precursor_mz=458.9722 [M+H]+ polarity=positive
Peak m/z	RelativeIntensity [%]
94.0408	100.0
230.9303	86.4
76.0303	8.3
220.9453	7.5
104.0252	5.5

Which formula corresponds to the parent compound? C20H11IO5. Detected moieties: ester, benzene ring, furan. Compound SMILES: O=C(Oc1c(-c2ccco2)oc2ccccc2c1=O)c1ccccc1I. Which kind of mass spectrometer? Orbitrap ID-X. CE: NCE 60%.
